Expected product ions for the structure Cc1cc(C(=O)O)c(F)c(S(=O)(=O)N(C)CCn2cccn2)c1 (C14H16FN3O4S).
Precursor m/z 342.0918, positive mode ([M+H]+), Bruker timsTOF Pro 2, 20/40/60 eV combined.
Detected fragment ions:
77.039 <0.38>, 97.046 <0.60>, 105.034 <0.20>, 153.035 <0.15>, 181.041 <0.19>, 216.997 <0.44>, 274.055 <0.98>, 342.093 <1.00>
CCS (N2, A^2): 174.8
